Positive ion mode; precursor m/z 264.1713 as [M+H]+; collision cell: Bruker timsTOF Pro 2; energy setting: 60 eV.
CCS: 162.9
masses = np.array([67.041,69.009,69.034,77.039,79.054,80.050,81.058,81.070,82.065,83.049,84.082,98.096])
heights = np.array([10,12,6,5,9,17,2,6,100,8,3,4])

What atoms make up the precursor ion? C14H22N3O2+
Fragment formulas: 82.065 C5H8N+, 80.050 C5H6N+, 79.054 C6H7+, 69.009 C2HN2O+, 67.041 C4H5N+
Neutral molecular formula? C14H21N3O2
Top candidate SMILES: CCc1noc(CC2CCN(C(=O)C3CC3)CC2)n1
